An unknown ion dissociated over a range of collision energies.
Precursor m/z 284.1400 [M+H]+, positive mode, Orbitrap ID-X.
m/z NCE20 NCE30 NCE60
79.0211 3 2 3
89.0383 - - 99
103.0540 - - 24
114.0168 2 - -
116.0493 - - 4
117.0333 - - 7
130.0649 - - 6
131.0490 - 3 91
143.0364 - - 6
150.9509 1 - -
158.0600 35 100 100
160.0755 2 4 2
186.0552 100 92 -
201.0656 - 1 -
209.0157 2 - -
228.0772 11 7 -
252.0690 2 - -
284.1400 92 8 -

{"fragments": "228.0772 C12H10N3O2+; 158.0600 C10H8NO+", "formula": "C16H17N3O2", "smiles": "CC(C)Cc1noc(-c2cc3ccccc3c(=O)n2C)n1"}
